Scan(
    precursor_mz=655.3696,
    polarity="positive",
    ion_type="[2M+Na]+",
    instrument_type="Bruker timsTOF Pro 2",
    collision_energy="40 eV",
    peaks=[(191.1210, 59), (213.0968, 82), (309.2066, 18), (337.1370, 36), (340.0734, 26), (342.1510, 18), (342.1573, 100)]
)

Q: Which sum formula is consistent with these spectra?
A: C17H24N4O2
Q: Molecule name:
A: N-[3-({[5-(2-methylpropyl)-1,2,4-oxadiazol-3-yl]methyl}amino)phenyl]butanamide
Q: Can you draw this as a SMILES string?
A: CCCC(=O)Nc1cccc(NCc2noc(CC(C)C)n2)c1
